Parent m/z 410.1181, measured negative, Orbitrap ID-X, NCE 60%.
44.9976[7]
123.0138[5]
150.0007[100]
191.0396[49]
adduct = [M+HCOO]-
formula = C20H19N3O2S
smiles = Cc1ccccc1-c1nnc(CSc2ccc(NC(=O)C3CC3)cc2)o1
name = N-[4-({[5-(2-METHYLPHENYL)-1,3,4-OXADIAZOL-2-YL]METHYL}SULFANYL)PHENYL]CYCLOPROPANECARBOXAMIDE
